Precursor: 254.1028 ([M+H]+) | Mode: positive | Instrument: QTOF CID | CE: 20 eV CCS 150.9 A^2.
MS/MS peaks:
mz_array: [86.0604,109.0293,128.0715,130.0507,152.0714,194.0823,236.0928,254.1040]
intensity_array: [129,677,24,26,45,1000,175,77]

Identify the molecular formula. C12H15NO5. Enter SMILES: Cc1ccoc1C(=O)N1CCOCC1CC(=O)O.
